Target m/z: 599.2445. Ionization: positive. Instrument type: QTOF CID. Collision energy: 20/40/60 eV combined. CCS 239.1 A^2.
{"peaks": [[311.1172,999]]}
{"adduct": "[2M+Na]+", "neutral_mass": "288.1274", "formula": "C16H17FN2O2", "fragments": "311.1172 C16H17FN2NaO2+"}
